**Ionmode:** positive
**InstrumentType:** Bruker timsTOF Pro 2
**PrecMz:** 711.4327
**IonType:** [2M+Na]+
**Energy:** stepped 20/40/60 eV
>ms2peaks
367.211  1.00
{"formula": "C19H28N4O2", "fragments": "367.211 C19H28N4NaO2+"}
